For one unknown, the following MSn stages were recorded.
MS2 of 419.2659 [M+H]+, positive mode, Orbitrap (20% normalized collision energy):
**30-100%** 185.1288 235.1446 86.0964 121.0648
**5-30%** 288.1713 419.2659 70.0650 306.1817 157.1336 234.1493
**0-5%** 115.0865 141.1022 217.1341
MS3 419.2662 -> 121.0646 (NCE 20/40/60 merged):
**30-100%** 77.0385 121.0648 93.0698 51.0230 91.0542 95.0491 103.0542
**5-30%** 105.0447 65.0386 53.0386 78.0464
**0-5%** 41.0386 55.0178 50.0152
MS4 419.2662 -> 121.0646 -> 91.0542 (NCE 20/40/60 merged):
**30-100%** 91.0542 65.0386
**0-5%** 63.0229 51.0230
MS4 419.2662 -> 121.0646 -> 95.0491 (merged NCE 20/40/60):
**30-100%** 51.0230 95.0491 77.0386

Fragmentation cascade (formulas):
C22H35N4O4+ -(C14H26N4O3)-> C8H9O+ -(CH2O)-> C7H7+
C22H35N4O4+ -(C14H26N4O3)-> C8H9O+ -(C2H2)-> C6H7O+
1. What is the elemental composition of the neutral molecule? C22H34N4O4
2. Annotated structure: CC=CC=CC=CC(=O)N(C)C(C(=O)NC(C)C(=O)N1CCCC1C(N)=O)C(C)C
